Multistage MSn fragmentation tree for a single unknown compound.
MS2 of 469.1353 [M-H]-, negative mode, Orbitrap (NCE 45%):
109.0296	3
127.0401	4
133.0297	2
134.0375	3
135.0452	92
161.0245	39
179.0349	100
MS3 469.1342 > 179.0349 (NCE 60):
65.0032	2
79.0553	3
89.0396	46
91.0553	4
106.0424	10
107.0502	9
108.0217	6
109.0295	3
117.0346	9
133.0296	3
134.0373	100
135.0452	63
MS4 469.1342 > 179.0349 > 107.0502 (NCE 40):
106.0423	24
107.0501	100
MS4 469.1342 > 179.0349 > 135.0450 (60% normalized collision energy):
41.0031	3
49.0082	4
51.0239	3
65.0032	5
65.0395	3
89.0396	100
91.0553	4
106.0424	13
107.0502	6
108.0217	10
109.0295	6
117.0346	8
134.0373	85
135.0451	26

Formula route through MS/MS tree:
C21H25O12- -(C12H18O8)-> C9H7O4- -(C2O3)-> C7H7O-
C21H25O12- -(C12H18O8)-> C9H7O4- -(CO2)-> C8H7O2-
formula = C21H26O12
class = Phenylpropanoids and polyketides > Cinnamic acids and derivatives > Hydroxycinnamic acids and derivatives
smiles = c1c(C=CC(=O)OC2C(O)C=CC(OC3OC(CO)C(O)C(O)C3O)C2O)ccc(O)c1O
